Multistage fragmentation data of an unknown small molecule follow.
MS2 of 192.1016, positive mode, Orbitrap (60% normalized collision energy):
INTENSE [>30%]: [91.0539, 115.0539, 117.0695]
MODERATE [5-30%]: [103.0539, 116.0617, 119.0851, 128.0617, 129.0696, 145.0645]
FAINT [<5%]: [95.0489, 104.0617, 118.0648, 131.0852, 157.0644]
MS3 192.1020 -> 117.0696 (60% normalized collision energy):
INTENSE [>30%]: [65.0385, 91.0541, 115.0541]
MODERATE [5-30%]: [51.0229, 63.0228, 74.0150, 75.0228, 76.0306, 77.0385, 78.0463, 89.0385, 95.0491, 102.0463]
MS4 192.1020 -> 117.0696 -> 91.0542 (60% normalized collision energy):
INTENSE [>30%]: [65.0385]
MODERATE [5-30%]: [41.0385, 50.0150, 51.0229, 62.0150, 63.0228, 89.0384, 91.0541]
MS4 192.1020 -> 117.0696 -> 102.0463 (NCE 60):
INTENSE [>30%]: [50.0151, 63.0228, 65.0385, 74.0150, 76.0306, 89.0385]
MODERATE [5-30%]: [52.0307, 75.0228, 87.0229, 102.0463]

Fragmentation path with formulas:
C11H14NO2+ -(C2H5NO2)-> C9H9+ -(C2H2)-> C7H7+
C11H14NO2+ -(C2H5NO2)-> C9H9+ -(CH3)-> C8H6+
Q: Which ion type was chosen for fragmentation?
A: [M+H]+
Q: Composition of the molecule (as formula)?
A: C11H13NO2
Q: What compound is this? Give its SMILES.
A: O=C(O)c1ccc2c(c1)CCNCC2
